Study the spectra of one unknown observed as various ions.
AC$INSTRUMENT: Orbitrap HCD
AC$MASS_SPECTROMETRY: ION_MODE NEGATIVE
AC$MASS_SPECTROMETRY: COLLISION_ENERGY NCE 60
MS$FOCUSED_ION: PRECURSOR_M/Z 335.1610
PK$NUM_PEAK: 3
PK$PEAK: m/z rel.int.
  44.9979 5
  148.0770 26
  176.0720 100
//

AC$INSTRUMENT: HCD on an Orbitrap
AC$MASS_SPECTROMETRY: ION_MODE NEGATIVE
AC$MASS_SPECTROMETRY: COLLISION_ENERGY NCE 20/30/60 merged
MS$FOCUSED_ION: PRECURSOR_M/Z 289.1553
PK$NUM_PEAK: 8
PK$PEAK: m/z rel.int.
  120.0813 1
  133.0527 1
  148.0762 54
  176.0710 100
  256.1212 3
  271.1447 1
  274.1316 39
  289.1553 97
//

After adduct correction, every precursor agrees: 290.1628 from 335.1610 as [M+HCOO]-; 290.1626 from 289.1553 as [M-H]-.
Question: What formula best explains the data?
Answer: C16H22N2O3
Question: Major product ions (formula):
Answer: from the [M+HCOO]- precursor, 176.0720 C10H10NO2-, 148.0770 C9H10NO-
Question: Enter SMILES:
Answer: COc1cc(C)c(NC(=O)C2CCCC(=O)N2)c(C)c1C
